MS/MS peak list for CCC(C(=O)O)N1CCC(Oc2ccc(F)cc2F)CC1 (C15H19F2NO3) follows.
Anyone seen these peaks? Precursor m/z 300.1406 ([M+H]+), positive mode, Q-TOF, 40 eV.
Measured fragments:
82.065   6% = C5H8N+
83.073   14% = C5H9N+
84.081   26% = C5H10N+
96.081   14% = C6H10N+
97.088   5% = C6H11N+
110.097   100% = C7H12N+
124.112   20% = C8H14N+
125.120   26% = C8H15N+
126.128   40% = C8H16N+
142.086   5% = C7H12NO2+
142.122   4% = C8H16NO+
254.135   60% = C14H18F2NO+
Ion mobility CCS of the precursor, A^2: 167.3
